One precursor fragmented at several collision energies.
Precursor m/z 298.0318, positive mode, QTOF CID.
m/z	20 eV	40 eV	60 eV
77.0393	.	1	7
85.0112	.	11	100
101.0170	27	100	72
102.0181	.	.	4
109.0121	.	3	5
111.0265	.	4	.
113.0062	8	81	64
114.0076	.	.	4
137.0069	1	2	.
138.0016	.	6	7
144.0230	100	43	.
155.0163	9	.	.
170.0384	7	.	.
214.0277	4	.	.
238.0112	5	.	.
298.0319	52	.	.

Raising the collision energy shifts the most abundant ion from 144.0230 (C4H6N3OS+) to 85.0112 (C4H5S+).
adduct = [M+H]+
formula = C11H11N3O3S2
smiles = N(C(=O)c1snnc1C)C(CC(=O)O)c1cccs1
name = 3-[(4-methyl-1,2,3-thiadiazol-5-yl)formamido]-3-(thiophen-2-yl)propanoic acid
